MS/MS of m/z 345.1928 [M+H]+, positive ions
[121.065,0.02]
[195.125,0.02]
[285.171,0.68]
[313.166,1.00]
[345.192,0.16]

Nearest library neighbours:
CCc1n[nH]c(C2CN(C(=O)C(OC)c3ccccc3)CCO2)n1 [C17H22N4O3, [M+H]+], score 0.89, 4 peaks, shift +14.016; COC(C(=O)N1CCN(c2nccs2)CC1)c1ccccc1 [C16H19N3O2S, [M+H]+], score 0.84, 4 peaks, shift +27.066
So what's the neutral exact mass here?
344.1848
Possible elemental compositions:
C10H26ClFN8O2 (+1.1 ppm), C18H24N4O3 (+2.0 ppm), C17H29ClN2O3 (-3.3 ppm), C13H30FN2O5P (-6.1 ppm), C15H25F5N2O (-9.2 ppm); 43 CHNOPSFCl formulas within 10 ppm
Write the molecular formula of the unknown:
C18H24N4O3
Functional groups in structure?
amide; methoxy; benzene ring; morpholine
Assigned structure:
CCCc1n[nH]c(C2CN(C(=O)C(OC)c3ccccc3)CCO2)n1
MS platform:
Bruker timsTOF Pro 2
Energy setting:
20 eV
Collision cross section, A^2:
175.9
